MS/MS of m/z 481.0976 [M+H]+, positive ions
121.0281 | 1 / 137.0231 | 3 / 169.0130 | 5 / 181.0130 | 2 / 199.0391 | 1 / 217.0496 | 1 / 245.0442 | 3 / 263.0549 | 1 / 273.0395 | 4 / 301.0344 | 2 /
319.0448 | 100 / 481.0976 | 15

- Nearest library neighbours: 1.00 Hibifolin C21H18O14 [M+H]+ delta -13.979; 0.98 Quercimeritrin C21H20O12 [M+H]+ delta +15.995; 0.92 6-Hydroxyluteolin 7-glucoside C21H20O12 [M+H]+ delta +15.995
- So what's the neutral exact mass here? 480.0904
- Which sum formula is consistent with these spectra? C21H20O13
- Write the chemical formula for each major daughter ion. 319.0448 C15H11O8+; 273.0395 C14H9O6+
- NPClassifier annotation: Shikimates and Phenylpropanoids > Flavonoids > Flavonols
- What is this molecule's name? Gossypin
- Molecular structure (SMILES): O=c1c(O)c(-c2ccc(O)c(O)c2)oc2c(OC3OC(CO)C(O)C(O)C3O)c(O)cc(O)c12
- Reported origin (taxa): Phedimus kamtschaticus
- Which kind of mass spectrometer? Orbitrap ID-X
- Collision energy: stepped or merged NCE 20/30/60
